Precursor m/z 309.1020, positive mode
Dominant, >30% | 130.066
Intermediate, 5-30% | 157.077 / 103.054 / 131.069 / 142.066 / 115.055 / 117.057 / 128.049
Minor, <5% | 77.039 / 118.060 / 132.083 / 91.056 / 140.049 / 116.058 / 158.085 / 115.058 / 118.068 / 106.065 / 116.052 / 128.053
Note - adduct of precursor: [M+H]+
Q: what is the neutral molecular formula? C13H16N4O3S
What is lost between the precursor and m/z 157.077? C3H8N2O3S
Motif-indicating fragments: 91.056 = benzyl/tropylium; 77.039 = phenyl
Predicted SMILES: O=S(=O)(NCc1cn(-c2ccccc2CO)nn1)C1CC1
Instrument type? Bruker timsTOF Pro 2
Which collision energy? 40 eV
Collision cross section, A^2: 169.1
